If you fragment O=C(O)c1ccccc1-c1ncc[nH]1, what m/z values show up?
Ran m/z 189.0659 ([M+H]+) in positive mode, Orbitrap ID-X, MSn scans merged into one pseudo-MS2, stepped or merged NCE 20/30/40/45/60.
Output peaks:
strong (>30%): 171.0553
medium (5-30%): 143.0603 116.0494 189.0658 130.0399 89.0385 142.0525 120.0443
